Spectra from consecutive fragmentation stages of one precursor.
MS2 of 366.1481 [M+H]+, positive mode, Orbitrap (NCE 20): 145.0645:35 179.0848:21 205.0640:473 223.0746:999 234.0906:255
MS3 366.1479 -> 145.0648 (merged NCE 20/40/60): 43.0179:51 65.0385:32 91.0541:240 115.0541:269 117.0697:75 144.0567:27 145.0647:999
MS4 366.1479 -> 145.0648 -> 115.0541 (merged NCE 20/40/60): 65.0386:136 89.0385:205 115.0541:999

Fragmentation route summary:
C17H24N3O4S+ -(C7H15N3O3S)-> C10H9O+ -(CH2O)-> C9H7+
formula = C17H23N3O4S
smiles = Cc1oc2ccccc2c1CNC(=O)N1CCC(CS(N)(=O)=O)CC1
